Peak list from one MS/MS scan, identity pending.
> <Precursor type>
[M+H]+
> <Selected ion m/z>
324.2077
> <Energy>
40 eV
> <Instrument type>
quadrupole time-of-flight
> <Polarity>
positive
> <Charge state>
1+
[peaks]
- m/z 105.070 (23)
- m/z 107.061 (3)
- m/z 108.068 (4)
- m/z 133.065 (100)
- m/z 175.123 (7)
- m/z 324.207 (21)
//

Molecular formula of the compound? C20H25N3O
Annotated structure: Cc1cc(C)cc(C(=O)NCC2CCN(c3ccncc3)CC2)c1
